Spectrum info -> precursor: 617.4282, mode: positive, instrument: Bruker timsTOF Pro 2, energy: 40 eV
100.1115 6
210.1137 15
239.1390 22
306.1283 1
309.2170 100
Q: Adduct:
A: [2M+H]+
Q: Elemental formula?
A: C17H28N2O3
Q: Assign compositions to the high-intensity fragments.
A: 309.2170 C17H29N2O3+, 239.1390 C12H19N2O3+, 210.1137 C11H16NO3+, 100.1115 C6H14N+
Q: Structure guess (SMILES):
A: CCC(CC)N1CC(C(=O)N2C3CCC2CC(O)C3)CC1=O
Q: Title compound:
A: 4-{3-hydroxy-8-azabicyclo[3.2.1]octane-8-carbonyl}-1-(pentan-3-yl)pyrrolidin-2-one
